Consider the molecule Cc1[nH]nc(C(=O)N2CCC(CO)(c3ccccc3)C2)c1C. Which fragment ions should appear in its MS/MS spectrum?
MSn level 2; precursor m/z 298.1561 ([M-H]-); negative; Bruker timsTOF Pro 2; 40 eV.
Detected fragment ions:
95.0614 333 C5H7N2-
120.0565 51 C6H6N3-
138.0678 999 C6H8N3O-
268.1445 46 C16H18N3O-
CCS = 175.7
